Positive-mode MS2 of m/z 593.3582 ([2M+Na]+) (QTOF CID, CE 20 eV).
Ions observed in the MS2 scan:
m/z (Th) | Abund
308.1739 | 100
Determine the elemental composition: C17H23N3O
